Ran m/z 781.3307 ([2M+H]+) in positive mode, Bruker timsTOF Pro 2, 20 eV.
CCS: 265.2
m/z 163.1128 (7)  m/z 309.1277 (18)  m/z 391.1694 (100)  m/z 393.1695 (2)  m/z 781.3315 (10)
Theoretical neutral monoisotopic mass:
390.1613
What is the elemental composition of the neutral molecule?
C20H26N2O4S
Compound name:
3,4-dimethyl-5-[2-(5-methylfuran-2-yl)azepane-1-carbonyl]benzene-1-sulfonamide
Which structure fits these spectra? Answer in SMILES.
Cc1ccc(C2CCCCCN2C(=O)c2cc(S(N)(=O)=O)cc(C)c2C)o1
